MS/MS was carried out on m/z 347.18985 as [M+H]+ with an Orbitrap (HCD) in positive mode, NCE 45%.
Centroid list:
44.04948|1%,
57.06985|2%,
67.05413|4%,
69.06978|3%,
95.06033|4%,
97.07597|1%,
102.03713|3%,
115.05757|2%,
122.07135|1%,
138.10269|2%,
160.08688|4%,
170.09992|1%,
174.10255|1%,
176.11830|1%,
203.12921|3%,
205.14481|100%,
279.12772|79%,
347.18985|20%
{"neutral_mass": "346.1827", "precursor_ion": "C18H27N4OS+", "fragments": "279.12772 C13H19N4OS+; 205.14481 C11H17N4+; 160.08688 C9H10N3+; 95.06033 C5H7N2+; 67.05413 C5H7+", "formula": "C18H26N4OS", "rdbe": "8", "groups": "amide, thioether, pyrrolidine", "smiles": "C1C2CN(C(=O)CSC3CCCC3)CC2CN1c1ccc(C)nn1"}
